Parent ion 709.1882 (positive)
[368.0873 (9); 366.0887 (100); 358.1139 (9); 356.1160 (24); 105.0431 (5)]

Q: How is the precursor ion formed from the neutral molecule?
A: [2M+Na]+
Q: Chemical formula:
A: C17H17N3O3S
Q: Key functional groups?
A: aniline nitrogen; sulfonamide; benzene ring; imidazole
Q: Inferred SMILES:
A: CN(c1ccc(Oc2ccccc2)cc1)S(=O)(=O)c1cn(C)cn1
Q: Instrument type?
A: Bruker timsTOF Pro 2
Q: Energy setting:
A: 40 eV
Q: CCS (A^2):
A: 253.5
